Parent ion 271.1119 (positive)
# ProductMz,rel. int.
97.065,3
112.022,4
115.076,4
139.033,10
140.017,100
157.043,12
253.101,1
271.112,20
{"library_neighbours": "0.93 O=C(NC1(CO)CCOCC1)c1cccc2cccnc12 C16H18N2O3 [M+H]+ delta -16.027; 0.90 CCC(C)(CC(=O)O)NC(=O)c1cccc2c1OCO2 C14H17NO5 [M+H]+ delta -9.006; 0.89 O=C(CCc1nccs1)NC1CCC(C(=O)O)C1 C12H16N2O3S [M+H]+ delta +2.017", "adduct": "[M+H]+", "formula": "C12H18N2O3S", "fragments": "157.043 C6H9N2OS+, 140.017 C6H6NOS+, 139.033 C6H7N2S+", "groups": "carboxylic acid, amide, thiazole", "name": "4-methyl-4-[3-(1,3-thiazol-4-yl)propanamido]pentanoic acid", "smiles": "CC(C)(CCC(=O)O)NC(=O)CCc1cscn1", "instrument": "Bruker timsTOF Pro 2", "collision_energy": "20 eV", "ccs": "162.0"}
